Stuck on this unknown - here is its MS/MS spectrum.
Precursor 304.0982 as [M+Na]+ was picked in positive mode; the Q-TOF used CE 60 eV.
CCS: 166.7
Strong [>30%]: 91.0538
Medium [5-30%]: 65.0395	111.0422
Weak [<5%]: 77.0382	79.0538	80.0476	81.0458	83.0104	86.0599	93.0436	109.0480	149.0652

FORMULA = C14H19NO3S
SMILES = COC(=O)C(C)(C)NC(=O)CSc1ccc(C)cc1
NAME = methyl 2-methyl-2-{2-[(4-methylphenyl)sulfanyl]acetamido}propanoate
